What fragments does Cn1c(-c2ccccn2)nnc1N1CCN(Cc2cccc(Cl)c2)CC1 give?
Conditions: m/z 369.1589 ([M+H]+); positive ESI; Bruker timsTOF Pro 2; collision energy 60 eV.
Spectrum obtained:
78.035	6	C5H4N+
89.039	9	C7H5+
92.051	6
99.001	7
105.046	15
118.053	3
119.061	9
125.016	86	C7H6Cl+
133.065	3
134.071	4	C7H8N3+
159.067	6	C8H7N4+
161.082	3	C8H9N4+
174.079	4
176.094	9
188.094	100	C9H10N5+
200.093	6	C10H10N5+
202.109	8	C10H12N5+
214.110	3
